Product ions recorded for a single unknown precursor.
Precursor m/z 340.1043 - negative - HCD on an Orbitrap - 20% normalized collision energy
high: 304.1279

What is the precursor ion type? [M+Cl]-
What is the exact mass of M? 305.1351
State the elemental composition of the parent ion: C13H18ClF3N3O2-
Which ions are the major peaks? 304.1279 C13H17F3N3O2-
What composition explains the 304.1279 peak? C13H17F3N3O2-
Detected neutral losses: ClH (hydrogen chloride) to 304.1279
Candidate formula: C13H18F3N3O2
Rings/DBs: 5
Functional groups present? amide; methoxy; pyrazole; trifluoromethyl
Write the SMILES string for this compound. COCC1(C(=O)Nc2c(C)c(C(F)(F)F)nn2C)CCC1
